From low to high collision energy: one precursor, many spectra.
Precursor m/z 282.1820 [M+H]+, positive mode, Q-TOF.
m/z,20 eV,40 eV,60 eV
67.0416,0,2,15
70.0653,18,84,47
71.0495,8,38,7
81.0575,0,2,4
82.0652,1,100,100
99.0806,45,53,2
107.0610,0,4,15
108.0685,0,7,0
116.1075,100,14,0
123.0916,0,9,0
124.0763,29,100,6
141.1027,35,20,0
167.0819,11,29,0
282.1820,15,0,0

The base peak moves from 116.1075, C6H14NO+, at the lowest energy to 82.0652, C5H8N+, at the highest.
FRAGMENTS	167.0819 C8H11N2O2+, 141.1027 C7H13N2O+, 124.0763 C7H10NO+, 116.1075 C6H14NO+, 107.0610 C6H7N2+, 99.0806 C6H11O+, 82.0652 C5H8N+, 71.0495 C4H7O+
FORMULA	C14H23N3O3
SMILES	CCOC1CC(NC(=O)NCCc2c(C)noc2C)C1
